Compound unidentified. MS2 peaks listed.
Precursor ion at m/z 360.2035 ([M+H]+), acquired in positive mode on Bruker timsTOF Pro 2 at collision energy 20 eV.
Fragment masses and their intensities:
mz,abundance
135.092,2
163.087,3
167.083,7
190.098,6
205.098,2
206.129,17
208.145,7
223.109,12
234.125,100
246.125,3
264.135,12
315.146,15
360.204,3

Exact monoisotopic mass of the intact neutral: 359.1957
Which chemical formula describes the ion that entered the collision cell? C18H26N5O3+
What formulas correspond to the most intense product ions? 315.146 C16H19N4O3+; 264.135 C13H18N3O3+; 234.125 C12H16N3O2+; 223.109 C11H15N2O3+; 208.145 C11H18N3O+; 206.129 C11H16N3O+; 190.098 C10H12N3O+; 167.083 C8H11N2O2+
What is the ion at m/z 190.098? C10H12N3O+
Which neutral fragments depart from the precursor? C2H7N (dimethylamine or ethylamine) to 315.146
Composition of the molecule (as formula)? C18H25N5O3
Anyone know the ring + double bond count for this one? 9
Which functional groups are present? amide; lactam; pyrazole
Which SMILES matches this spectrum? CCc1onc(C)c1NC(=O)C1CC(=O)N(CC)C1c1cnn(C)c1C
